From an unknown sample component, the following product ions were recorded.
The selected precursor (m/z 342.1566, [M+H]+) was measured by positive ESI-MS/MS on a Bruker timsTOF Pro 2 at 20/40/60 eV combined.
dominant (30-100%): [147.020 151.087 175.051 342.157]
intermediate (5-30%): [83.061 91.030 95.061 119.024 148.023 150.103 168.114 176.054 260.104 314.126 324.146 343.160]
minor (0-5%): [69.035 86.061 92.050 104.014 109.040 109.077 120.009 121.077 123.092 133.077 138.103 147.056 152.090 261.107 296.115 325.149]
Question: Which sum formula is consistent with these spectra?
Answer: C17H19N5O3
Question: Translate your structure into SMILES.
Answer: O=C(NC1CCOC1c1ccnn1C)c1cnc2onc(CC)c2c1
